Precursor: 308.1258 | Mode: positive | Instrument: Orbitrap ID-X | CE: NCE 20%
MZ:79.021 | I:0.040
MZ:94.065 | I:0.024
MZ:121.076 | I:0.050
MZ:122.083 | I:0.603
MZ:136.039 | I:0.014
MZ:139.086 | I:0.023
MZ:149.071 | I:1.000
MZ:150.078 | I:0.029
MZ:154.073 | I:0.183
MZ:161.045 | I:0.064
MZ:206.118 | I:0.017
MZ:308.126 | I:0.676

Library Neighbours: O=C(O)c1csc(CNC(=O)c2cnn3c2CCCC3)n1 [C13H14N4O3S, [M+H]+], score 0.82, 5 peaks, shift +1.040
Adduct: [M+H]+
Candidate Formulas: C9H18ClF4N5 (-0.5 ppm), C15H13N7O (+1.2 ppm), C13H18N5O2P (-4.2 ppm); 19 CHNOPSFCl formulas within 5 ppm
Formula: C15H13N7O
Fragments: 122.083 C7H10N2+, 121.076 C7H9N2+
Groups: pyridine, imidazole
Name: 4-(3-{imidazo[1,2-a]pyrazin-3-yl}-1,2,4-oxadiazol-5-yl)-N,N-dimethylpyridin-2-amine
Smiles: c1(-c2cnc3cnccn23)noc(-c2ccnc(N(C)C)c2)n1
